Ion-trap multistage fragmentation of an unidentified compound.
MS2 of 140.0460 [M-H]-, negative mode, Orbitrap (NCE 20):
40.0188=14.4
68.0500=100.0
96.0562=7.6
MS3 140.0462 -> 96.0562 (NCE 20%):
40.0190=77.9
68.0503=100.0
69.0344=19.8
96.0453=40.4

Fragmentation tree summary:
C5H6N3O2- -(CO2)-> C4H6N3-
- Neutral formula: C5H7N3O2
- Assigned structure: CCn1nncc1C(=O)O
- Molecule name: 1-ETHYL-1H-1,2,3-TRIAZOLE-5-CARBOXYLIC ACID
